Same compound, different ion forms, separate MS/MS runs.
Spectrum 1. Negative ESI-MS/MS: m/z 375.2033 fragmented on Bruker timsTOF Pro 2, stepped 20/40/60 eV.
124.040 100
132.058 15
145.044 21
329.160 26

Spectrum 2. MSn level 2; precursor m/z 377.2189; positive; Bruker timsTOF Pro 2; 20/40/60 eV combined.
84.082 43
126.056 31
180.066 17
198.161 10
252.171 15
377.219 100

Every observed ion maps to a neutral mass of 376.2106 from 375.2033 as [M-H]-, 376.2116 from 377.2189 as [M+H]+.
{"formula": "C19H28N4O4", "fragments": "from the [M-H]- precursor, 329.160 C17H21N4O3-, 124.040 C6H6NO2-", "smiles": "Cc1cc(O)cc(=O)n1CCC(=O)N1CCN(C(=O)CN2CCCC2)CC1", "name": "4-hydroxy-6-methyl-1-(3-oxo-3-{4-[2-(pyrrolidin-1-yl)acetyl]piperazin-1-yl}propyl)-1,2-dihydropyridin-2-one"}
